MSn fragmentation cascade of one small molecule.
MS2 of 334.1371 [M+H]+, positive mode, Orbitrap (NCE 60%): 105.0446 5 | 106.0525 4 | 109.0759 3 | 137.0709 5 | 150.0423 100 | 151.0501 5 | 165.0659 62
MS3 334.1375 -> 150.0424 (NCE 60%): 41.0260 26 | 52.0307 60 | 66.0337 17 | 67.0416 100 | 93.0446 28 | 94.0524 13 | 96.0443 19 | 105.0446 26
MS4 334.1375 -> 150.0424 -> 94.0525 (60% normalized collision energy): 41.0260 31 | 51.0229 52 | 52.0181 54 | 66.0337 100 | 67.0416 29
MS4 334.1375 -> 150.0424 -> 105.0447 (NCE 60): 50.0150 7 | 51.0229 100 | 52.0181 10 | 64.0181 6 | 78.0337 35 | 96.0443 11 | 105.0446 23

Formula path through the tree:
C14H19F3N3O3+ -(C7H13F3NO)-> C7H6N2O2+ -(C2O2)-> C5H6N2+
C14H19F3N3O3+ -(C7H13F3NO)-> C7H6N2O2+ -(CHO2)-> C6H5N2+
1. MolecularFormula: C14H18F3N3O3
2. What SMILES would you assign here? COc1ncc(C)cc1NC(=O)N1CCC(O)(C(F)(F)F)CC1
